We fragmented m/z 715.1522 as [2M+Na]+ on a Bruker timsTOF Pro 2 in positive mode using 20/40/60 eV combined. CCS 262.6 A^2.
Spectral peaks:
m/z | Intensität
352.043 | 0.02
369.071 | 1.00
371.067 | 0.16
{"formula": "C17H18N2O2S2"}
